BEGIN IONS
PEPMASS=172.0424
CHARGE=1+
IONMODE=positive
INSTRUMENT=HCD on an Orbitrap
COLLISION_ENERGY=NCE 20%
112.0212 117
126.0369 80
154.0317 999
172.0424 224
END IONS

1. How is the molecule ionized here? [M+H]+
2. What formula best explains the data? C7H9NO2S
3. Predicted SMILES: O=C(O)CCc1nc(C)cs1
